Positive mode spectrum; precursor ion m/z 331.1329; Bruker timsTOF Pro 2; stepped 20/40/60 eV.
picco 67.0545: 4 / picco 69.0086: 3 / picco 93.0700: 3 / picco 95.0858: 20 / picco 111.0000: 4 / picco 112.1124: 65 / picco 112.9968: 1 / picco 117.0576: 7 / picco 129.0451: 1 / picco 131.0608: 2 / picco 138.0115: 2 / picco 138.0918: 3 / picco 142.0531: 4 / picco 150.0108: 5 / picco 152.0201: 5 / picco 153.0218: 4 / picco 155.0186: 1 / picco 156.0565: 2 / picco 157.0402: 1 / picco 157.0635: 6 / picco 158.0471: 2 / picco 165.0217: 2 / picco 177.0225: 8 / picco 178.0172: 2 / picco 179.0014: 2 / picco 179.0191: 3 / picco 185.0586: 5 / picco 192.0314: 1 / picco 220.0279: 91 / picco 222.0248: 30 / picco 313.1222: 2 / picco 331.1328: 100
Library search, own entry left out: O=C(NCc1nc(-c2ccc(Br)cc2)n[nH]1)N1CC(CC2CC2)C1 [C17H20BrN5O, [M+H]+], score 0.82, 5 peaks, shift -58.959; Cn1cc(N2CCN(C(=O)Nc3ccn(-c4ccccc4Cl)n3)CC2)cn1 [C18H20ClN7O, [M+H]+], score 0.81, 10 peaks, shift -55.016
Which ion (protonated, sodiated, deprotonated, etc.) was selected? [M+H]+
So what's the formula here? C17H19ClN4O
Product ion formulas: 220.0279 C10H7ClN3O+, 177.0225 C9H6ClN2+, 142.0531 C9H6N2+, 112.1124 C7H14N+, 111.0000 C6H4Cl+, 95.0858 C7H11+, 69.0086 C2HN2O+, 67.0545 C5H7+
Give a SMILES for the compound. O=C(Nc1ccn(-c2ccccc2Cl)n1)N1CC2CCCC2C1
